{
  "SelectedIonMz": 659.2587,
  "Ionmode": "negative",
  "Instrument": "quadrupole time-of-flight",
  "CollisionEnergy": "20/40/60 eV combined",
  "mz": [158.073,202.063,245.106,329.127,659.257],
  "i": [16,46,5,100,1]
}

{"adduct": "[2M-H]-", "formula": "C16H18N4O4", "smiles": "Cc1cc(-n2cncn2)ccc1C(=O)N1CCOC(CC(=O)O)C1"}
